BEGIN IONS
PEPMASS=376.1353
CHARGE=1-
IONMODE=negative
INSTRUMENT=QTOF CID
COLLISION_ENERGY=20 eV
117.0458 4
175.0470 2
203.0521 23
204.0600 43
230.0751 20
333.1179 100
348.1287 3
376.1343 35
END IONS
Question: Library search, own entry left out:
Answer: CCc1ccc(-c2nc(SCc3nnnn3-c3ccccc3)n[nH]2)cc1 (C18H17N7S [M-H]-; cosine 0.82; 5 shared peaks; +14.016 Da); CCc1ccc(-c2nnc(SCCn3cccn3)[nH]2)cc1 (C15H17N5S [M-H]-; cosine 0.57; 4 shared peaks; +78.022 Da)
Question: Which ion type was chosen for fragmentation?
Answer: [M-H]-
Question: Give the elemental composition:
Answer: C19H19N7S
Question: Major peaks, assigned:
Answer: 230.0751 C12H12N3S-; 204.0600 C10H10N3S-; 203.0521 C10H9N3S-
Question: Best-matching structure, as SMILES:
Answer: CCc1ccc(-c2nnc(SC(C)c3nnnn3-c3ccccc3)[nH]2)cc1
Question: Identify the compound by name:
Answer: 5-(1-{[5-(4-ethylphenyl)-4H-1,2,4-triazol-3-yl]sulfanyl}ethyl)-1-phenyl-1H-1,2,3,4-tetrazole
